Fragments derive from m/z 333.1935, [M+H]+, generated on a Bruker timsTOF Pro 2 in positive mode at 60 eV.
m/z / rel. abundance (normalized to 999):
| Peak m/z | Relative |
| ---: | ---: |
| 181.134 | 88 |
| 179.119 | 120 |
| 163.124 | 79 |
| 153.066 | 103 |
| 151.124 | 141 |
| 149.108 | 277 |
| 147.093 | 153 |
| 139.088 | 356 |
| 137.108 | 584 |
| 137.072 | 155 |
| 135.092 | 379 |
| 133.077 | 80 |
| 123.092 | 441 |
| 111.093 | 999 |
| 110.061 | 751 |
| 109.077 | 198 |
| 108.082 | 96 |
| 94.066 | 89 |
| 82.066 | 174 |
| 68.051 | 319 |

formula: C17H24N4O3
name: (2S,3S)-N-[(3,5-dimethyl-1,2-oxazol-4-yl)methyl]-2-(1,3,5-trimethyl-1H-pyrazol-4-yl)oxolane-3-carboxamide
smiles: Cc1noc(C)c1CNC(=O)C1CCOC1c1c(C)nn(C)c1C
